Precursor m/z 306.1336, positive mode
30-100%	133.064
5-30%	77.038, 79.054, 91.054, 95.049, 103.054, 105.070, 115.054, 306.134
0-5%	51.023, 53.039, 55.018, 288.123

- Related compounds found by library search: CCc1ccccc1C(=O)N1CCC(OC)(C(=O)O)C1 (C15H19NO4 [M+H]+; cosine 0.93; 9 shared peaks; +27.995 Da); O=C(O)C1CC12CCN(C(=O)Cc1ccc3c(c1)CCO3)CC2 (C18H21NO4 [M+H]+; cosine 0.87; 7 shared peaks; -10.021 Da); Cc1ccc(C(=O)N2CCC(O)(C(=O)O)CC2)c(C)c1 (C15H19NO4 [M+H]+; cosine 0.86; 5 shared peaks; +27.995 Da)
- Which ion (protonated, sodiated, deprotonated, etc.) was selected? [M+H]+
- Neutral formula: C16H19NO5
- Precursor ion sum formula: C16H20NO5+
- Proposed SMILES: O=C(O)CC1COCCN1C(=O)C1OCCc2ccccc21
- Instrument: Orbitrap ID-X, MSn scans merged into one pseudo-MS2
- Collision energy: NCE 15/20/40/60 merged
